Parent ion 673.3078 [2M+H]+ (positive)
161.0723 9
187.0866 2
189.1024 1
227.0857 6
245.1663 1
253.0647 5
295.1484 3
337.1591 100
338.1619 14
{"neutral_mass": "336.1508", "formula": "C17H24N2O3S", "fragments": "161.0723 C9H9N2O+", "smiles": "CC(C)=C(C)CC(=O)Nc1ccc(C)c(N2CCCS2(=O)=O)c1", "name": "N-[3-(1,1-dioxo-1lambda6,2-thiazolidin-2-yl)-4-methylphenyl]-3,4-dimethylpent-3-enamide", "instrument": "Bruker timsTOF Pro 2", "collision_energy": "20/40/60 eV combined", "ccs": "251.4"}
